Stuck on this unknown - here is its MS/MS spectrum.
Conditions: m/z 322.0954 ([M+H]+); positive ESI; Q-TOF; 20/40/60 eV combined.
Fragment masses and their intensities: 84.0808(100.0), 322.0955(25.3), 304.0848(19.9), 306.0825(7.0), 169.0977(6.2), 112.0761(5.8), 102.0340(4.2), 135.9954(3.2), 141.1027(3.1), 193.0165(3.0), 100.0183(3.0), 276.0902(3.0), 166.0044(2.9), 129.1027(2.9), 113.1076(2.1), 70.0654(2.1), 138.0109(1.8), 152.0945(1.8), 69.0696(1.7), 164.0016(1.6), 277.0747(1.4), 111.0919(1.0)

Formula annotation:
C15H16ClN3O3
Identified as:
2-(2-chloro-4-cyanophenoxy)-N-(2-oxoazepan-3-yl)acetamide
Structure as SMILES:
N(C(=O)COc1ccc(C#N)cc1Cl)C1CCCCNC1=O
